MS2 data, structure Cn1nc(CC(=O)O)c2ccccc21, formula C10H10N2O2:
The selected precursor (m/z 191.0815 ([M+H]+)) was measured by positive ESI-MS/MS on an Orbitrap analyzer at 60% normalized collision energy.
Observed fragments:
Large (>30%): 91.0538; 118.0647; 145.0755 [C9H9N2+]
Medium (5-30%): 65.0382; 117.0569
Small (<5%): 102.0460; 109.0644
